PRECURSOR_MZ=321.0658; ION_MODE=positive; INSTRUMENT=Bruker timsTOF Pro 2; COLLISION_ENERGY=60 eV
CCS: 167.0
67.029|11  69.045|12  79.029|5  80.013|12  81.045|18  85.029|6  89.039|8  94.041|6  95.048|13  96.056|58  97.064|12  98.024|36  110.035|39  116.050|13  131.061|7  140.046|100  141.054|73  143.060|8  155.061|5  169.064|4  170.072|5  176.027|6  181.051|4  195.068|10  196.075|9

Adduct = [M+H]+
Neutral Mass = 320.0579
Formula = C13H12N4O4S
Fragments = 140.046 C5H6N3O2+, 116.050 C8H6N+, 110.035 C4H4N3O+, 96.056 C4H6N3+, 89.039 C7H5+, 81.045 C4H5N2+, 69.045 C3H5N2+, 67.029 C3H3N2+
Smiles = Cc1cccc(S(=O)(=O)Nc2cc(C(=O)O)n(C)n2)c1C#N
Name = 3-(2-cyano-3-methylbenzenesulfonamido)-1-methyl-1H-pyrazole-5-carboxylic acid
